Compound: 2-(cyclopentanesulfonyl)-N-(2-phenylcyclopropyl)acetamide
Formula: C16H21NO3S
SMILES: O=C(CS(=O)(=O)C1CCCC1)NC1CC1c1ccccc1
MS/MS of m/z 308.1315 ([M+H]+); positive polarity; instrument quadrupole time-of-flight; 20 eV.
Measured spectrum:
(91.0558 55) C7H7+
(115.0544 52) C9H7+
(117.0704 923) C9H9+
(131.0859 37)
(132.0802 26) C9H10N+
(134.0969 999) C9H12N+
(175.1001 353) C11H13NO+
(176.1076 143) C11H14NO+
CCS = 176.3
